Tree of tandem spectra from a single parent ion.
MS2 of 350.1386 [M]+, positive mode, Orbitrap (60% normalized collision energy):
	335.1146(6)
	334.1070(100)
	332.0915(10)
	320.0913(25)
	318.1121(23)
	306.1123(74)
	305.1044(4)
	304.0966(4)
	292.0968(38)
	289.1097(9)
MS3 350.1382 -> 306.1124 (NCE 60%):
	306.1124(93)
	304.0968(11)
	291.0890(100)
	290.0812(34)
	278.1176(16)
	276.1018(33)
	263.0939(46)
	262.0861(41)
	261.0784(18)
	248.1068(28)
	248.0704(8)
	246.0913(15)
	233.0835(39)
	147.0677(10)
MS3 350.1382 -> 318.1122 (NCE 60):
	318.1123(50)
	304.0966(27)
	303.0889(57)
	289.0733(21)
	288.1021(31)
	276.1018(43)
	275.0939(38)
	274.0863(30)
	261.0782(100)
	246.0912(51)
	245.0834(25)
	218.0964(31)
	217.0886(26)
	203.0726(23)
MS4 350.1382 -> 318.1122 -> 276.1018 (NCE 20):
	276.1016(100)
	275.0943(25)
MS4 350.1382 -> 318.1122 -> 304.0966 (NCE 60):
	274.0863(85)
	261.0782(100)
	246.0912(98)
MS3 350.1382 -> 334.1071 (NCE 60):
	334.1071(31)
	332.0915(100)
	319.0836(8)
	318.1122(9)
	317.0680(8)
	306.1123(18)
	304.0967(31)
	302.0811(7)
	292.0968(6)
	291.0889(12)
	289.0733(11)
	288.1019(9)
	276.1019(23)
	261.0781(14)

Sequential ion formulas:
C21H20NO4+ -(C2H4O)-> C19H16NO3+
C21H20NO4+ -(CH4O)-> C20H16NO3+ -(C2H2O)-> C18H14NO2+
C21H20NO4+ -(CH4O)-> C20H16NO3+ -(CH2)-> C19H14NO3+
C21H20NO4+ -(CH4)-> C20H16NO4+
- Chemical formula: C21H20NO4+
- SMILES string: COc1ccc2c(C)c3[n+](cc2c1OC)CCc1cc2c(cc1-3)OCO2
- Which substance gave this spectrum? 13-Methylberberine
- Producer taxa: Corydalis solida
